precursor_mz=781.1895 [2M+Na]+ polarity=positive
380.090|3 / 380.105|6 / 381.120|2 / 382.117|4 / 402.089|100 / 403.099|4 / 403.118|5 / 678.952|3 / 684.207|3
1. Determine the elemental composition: C20H17N3O3S
2. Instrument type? Bruker timsTOF Pro 2
3. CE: 20/40/60 eV combined
4. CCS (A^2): 235.2
